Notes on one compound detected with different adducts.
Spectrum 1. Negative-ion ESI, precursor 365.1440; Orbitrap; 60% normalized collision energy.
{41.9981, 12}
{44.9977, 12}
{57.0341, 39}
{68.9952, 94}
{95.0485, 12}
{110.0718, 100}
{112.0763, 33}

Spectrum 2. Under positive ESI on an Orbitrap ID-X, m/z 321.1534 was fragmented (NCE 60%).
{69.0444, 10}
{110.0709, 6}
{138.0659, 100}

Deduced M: 320.1458 from 365.1440 as [M+HCOO]-, 320.1461 from 321.1534 as [M+H]+.
- Elemental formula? C13H19F3N4O2
- Annotate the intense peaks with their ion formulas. from the [M+HCOO]- precursor, 112.0763 C6H10NO-; 110.0718 C5H8N3-; 68.9952 CF3-; 57.0341 C3H5O-; 41.9981 CNO-
- Structure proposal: Cc1cc(NC(=O)N2CCCC(O)(C(F)(F)F)CC2)n(C)n1
